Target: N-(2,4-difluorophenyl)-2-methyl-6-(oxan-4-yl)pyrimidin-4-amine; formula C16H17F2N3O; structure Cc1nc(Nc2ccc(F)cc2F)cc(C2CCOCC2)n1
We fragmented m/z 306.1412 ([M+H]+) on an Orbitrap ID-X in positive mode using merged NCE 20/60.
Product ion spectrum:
S [30-100%]: [306.141]
M [5-30%]: [260.099 / 288.131 / 259.092 / 108.081]
W [0-5%]: [273.107 / 276.131 / 261.107 / 272.100 / 248.099 / 247.104 / 80.049]
